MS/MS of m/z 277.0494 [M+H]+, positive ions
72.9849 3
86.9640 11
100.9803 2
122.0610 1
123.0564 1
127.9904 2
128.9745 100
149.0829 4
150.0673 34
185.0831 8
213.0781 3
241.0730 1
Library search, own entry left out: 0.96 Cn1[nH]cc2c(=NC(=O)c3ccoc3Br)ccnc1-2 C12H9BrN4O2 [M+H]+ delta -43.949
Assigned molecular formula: C12H9ClN4O2
Annotate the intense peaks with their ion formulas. 185.0831 C10H9N4+, 149.0829 C7H9N4+, 128.9745 C5H2ClO2+
Functional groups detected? pyridine, furan, pyrazole, aryl chloride
2D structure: Cn1[nH]cc2c(=NC(=O)c3ccoc3Cl)ccnc1-2
Instrument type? Bruker timsTOF Pro 2
Energy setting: 40 eV
Collision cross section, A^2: 156.8
